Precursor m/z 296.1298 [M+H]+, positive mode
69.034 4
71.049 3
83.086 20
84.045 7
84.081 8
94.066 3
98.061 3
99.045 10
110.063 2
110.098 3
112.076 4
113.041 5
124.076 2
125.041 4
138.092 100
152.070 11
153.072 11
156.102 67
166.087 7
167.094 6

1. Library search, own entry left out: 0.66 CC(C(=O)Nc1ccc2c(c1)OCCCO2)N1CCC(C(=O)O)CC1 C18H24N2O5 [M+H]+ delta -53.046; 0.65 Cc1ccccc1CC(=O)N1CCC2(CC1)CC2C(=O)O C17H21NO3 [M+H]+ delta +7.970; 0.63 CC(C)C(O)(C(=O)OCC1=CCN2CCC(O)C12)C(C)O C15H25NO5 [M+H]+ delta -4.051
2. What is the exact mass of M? 295.1220
3. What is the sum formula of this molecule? C15H18FNO4
4. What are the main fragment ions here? 156.102 C8H14NO2+; 153.072 C9H10FO+; 152.070 C8H10NO2+
5. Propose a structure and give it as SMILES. CC(C)(Oc1ccc(F)cc1)C(=O)NC1CC(C(=O)O)C1
6. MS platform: Bruker timsTOF Pro 2
7. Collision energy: 40 eV
8. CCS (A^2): 166.8
